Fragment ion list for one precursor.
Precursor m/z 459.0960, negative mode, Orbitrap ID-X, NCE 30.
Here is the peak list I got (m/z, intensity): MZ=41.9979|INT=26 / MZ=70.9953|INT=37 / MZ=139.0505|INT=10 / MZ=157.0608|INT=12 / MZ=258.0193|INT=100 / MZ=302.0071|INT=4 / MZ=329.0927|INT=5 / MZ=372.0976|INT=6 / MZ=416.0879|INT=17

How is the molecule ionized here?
[M-H]-
Determine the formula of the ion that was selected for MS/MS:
C18H18F3N4O5S-
Fragment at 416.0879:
C17H17F3N3O4S-
Which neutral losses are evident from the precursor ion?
CHNO (isocyanic acid) to 416.0879
Top-ranked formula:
C18H19F3N4O5S
Rings/DBs:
10
Identify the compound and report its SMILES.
Cc1nc(-c2ccc(OC(F)(F)F)cc2)sc1C(=O)NC(CCCNC(N)=O)C(=O)O
